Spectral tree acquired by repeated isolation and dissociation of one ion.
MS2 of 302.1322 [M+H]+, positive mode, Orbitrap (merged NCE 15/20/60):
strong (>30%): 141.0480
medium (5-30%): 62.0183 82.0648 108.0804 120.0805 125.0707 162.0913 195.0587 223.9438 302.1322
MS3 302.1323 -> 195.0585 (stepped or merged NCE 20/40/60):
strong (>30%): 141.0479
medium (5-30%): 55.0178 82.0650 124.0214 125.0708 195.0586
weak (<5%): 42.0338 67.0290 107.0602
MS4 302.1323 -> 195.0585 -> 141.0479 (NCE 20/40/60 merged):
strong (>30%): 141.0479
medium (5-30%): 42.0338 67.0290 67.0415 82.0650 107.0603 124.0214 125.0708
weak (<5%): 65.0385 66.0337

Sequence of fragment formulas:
C16H20N3OS+ -(C7H9N)-> C9H11N2OS+ -(C3H2O)-> C6H9N2S+
formula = C16H19N3OS
smiles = Cc1cccc(NC(=O)CCSc2nc(C)cc(C)n2)c1
